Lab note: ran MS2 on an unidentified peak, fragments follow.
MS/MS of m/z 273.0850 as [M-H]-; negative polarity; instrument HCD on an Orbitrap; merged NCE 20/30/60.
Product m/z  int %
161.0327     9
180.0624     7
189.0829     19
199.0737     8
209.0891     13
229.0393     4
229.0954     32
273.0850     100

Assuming [M-H]-, what neutral mass results? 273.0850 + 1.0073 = 274.0923 Da.
At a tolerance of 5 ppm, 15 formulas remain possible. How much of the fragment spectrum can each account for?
C10H10N8O2 -1.4 ppm, 54%
C12H13F3N2O2 -2.3 ppm, 95%
C7H19N2O7P -2.6 ppm, 54%
C8H19ClN2O6 -3.2 ppm, 44%
C7H19FN4O2S2 -3.9 ppm, 51%
For C12H13F3N2O2, m/z 189.0829 corresponds to C11H10FN2-; C10H10N8O2 offers no such fragment.
best_formula=C12H13F3N2O2 ppm_error=-2.3 rdbe=6
Product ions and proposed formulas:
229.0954 C11H12F3N2-, loss of carbon dioxide (CO2)
209.0891 C11H11F2N2-, loss of CHFO2
189.0829 C11H10FN2-, loss of CH2F2O2
180.0624 C10H8F2N-, loss of C2H4FNO2
161.0327 C6H4F3N2-, loss of C6H8O2
Observed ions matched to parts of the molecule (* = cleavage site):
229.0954 *C1CCN(c2ccc(C(F)(F)F)cn2)CC1
161.0327 *N(*)c1ccc(C(F)(F)F)cn1
These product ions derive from O=C(O)C1CCN(c2ccc(C(F)(F)F)cn2)CC1, molecular formula C12H13F3N2O2.
